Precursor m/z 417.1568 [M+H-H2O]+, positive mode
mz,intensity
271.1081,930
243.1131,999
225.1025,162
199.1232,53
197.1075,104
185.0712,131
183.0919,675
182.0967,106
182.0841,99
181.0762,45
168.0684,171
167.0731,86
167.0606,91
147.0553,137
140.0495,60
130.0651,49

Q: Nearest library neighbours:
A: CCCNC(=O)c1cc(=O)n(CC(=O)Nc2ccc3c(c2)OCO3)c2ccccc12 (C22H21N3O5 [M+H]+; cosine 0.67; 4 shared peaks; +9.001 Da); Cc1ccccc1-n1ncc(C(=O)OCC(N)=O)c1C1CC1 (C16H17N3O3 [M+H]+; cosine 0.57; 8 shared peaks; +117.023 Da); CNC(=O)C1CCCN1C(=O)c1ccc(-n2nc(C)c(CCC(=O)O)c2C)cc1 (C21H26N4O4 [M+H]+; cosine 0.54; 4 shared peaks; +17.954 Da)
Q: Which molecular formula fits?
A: C23H22N4O5
Q: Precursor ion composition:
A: C23H21N4O4+
Q: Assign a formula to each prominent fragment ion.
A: 271.1081 C15H15N2O3+; 243.1131 C14H15N2O2+; 225.1025 C14H13N2O+; 185.0712 C11H9N2O+; 183.0919 C12H11N2+; 182.0967 C13H12N+; 168.0684 C11H8N2+; 147.0553 C8H7N2O+
Q: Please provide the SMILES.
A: CC1(C)NC2N(C1=O)c1ccccc1C2(O)CC(C(=O)O)n1cnc2ccccc2c1=O
Q: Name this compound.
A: Tryptoquivaline Q
Q: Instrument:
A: Orbitrap ID-X, MSn scans merged into one pseudo-MS2
Q: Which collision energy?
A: merged NCE 20/30/40/60
